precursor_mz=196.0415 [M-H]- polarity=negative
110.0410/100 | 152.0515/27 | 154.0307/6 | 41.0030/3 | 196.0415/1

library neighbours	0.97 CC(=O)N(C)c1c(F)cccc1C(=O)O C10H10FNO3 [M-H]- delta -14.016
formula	C9H8FNO3
name	2-Acetamido-4-fluorobenzoic acid
smiles	CC(=O)Nc1cc(F)ccc1C(=O)O
instrument	Orbitrap ID-X
collision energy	NCE 30
